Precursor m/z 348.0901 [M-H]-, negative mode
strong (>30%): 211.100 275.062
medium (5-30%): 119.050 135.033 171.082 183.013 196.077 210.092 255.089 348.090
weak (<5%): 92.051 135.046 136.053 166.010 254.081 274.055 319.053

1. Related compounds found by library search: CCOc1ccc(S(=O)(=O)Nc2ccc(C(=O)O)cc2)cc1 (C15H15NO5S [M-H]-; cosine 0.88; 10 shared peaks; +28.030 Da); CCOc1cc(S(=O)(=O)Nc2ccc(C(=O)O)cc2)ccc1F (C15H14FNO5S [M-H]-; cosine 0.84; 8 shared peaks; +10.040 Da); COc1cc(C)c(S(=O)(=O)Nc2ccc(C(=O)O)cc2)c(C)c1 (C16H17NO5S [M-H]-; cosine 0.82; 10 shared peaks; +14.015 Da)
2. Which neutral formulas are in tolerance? C17H19NO5S (-2.9 ppm), C13H15F4N5S (-3.0 ppm), C9H20FN3O8S (+5.3 ppm), C8H22Cl2N7O2P (+6.9 ppm); 83 CHNOPSFCl formulas within 10 ppm
3. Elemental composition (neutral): C17H19NO5S
4. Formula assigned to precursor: C17H18NO5S-
5. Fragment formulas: 275.062 C14H13NO3S-; 183.013 C8H7O3S-; 119.050 C8H7O-
6. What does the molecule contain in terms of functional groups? carboxylic acid; aniline nitrogen; sulfonamide; benzene ring
7. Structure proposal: CCOc1ccc(S(=O)(=O)Nc2ccc(C(=O)O)cc2)c(C)c1C
8. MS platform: Bruker timsTOF Pro 2
9. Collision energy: 40 eV
10. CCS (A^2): 184.1
